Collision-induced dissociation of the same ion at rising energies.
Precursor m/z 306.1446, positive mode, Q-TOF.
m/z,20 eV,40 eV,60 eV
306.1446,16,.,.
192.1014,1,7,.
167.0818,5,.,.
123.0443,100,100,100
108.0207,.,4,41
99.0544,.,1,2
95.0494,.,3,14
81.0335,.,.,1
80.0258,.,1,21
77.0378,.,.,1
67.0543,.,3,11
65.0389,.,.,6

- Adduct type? [M+H]+
- Fragment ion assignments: 123.0443 C7H7O2+; 95.0494 C6H7O+; 67.0543 C5H7+
- Empirical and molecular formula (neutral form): C15H19N3O4
- Canonical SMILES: C1OCC(NC(=O)c2ccoc2CC)C1Oc1cnn(C)c1
- Compound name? 2-ethyl-N-[(3S,4S)-4-[(1-methyl-1H-pyrazol-4-yl)oxy]oxolan-3-yl]furan-3-carboxamide
